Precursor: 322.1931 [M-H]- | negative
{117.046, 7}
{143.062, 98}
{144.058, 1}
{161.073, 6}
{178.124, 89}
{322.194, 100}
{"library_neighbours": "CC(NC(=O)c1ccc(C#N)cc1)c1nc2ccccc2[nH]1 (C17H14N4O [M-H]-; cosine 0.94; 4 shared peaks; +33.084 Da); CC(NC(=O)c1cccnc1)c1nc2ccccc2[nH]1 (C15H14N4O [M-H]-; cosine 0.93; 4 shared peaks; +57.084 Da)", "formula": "C20H25N3O", "smiles": "CC(NC(=O)C12CC3CC(CC(C3)C1)C2)c1nc2ccccc2[nH]1", "instrument": "Bruker timsTOF Pro 2", "collision_energy": "40 eV", "ccs": "187.9"}
